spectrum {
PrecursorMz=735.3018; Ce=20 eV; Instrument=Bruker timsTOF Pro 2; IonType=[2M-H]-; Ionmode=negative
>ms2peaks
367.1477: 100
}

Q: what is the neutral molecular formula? C18H22F2N2O4
